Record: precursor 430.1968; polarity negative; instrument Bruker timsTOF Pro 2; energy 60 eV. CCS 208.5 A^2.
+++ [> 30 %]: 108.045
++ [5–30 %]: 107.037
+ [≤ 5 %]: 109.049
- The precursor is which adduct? [M+HCOO]-
- Formula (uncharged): C19H26F3N3O2
- How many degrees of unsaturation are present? 7
- Molecular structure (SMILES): C(=O)(NC1CCCC(C(F)(F)F)C1)N1CCC(Oc2ccncc2C)CC1
